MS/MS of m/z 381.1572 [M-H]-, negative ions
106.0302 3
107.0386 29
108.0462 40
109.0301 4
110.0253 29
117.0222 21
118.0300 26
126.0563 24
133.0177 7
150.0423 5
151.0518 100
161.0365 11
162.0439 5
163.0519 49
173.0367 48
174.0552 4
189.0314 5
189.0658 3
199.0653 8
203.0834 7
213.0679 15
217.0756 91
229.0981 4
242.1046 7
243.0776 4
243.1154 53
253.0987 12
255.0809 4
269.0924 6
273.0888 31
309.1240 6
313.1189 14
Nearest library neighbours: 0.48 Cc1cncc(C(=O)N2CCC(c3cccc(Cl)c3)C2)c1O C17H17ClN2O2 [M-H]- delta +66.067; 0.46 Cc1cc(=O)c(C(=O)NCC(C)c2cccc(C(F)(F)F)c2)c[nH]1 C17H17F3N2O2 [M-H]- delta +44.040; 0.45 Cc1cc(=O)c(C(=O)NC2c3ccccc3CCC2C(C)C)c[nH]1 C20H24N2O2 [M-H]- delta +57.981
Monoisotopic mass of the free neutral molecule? 382.1641
Which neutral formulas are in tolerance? C20H22N4O4 (+1.0 ppm), C11H27N8O3PS (-5.1 ppm), C17H32Cl2N2OS (+8.5 ppm), C16H26N6OS2 (+9.2 ppm), C25H22N2O2 (-9.6 ppm); 91 CHNOPSFCl formulas within 10 ppm
Which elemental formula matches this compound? C20H22N4O4
Ion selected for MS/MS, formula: C20H21N4O4-
Q: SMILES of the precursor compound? C#CCCC1(CCNC(=O)c2ccc(N3C(=O)CC(C)(C)C3=O)cc2O)N=N1
Instrument: Bruker timsTOF Pro 2
Collision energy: 40 eV
Collision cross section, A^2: 200.5
